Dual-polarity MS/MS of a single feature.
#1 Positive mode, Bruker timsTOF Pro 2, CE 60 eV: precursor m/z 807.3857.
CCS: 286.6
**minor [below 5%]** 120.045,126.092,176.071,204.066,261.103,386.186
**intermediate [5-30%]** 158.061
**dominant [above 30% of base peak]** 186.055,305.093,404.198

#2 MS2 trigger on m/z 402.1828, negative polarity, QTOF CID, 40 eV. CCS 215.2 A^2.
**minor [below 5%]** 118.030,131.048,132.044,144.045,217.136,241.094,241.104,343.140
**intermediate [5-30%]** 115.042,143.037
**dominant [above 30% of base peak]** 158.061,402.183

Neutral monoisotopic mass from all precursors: 403.1892 from 807.3857 as [2M+H]+, 403.1901 from 402.1828 as [M-H]-.
Question: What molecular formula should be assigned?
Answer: C24H25N3O3
Question: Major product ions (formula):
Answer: from the [M-H]- precursor, 158.061 C10H8NO-; 143.037 C9H5NO-
Question: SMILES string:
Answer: COc1nc(C(=O)Nc2ccc(C(=O)N3CCCCCC3)cc2)cc2ccccc12
Question: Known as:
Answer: N-[4-(azepane-1-carbonyl)phenyl]-1-methoxyisoquinoline-3-carboxamide
